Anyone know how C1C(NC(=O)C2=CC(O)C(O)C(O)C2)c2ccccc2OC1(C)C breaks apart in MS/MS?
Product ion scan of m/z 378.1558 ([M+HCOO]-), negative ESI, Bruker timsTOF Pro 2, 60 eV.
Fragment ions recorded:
(81.0340, 119) (C5H5O-); (83.0497, 21) (C5H7O-); (85.0297, 34) (C4H5O2-); (91.0197, 107) (C6H3O-); (93.0347, 478) (C6H5O-); (109.0298, 20) (C6H5O2-); (111.0442, 100) (C6H7O2-); (118.0298, 676) (C7H4NO-); (120.0461, 660) (C7H6NO-); (133.0658, 48) (C9H9O-); (136.0391, 40) (C7H6NO2-); (146.0247, 999) (C8H4NO2-); (159.0821, 27) (C11H11O-); (173.0493, 30) (C10H7NO2-); (174.0573, 25) (C10H8NO2-); (174.0919, 159) (C11H12NO-); (197.0575, 45); (296.1224, 23); (296.1317, 24) (C18H18NO3-)
Ion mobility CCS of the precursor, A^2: 192.3
